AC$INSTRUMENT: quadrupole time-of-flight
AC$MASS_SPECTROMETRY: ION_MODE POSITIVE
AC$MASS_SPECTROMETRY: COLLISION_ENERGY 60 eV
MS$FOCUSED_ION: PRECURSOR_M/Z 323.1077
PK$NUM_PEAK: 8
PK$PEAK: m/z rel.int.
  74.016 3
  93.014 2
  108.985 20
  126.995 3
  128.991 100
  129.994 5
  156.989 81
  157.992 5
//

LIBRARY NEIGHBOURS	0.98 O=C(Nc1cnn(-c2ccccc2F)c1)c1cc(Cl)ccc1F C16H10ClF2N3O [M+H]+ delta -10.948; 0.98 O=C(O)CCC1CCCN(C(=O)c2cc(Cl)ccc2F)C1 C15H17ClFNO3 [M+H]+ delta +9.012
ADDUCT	[M+H]+
CANDIDATE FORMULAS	C15H16ClFN4O (+2.3 ppm), C15H15F5O2 (+3.7 ppm), C8H13ClF2N10 (+7.1 ppm); 67 CHNOPSFCl formulas within 10 ppm
FORMULA	C15H16ClFN4O
SMILES	Cc1nc(C2CCCCN2C(=O)c2cccc(F)c2Cl)n[nH]1
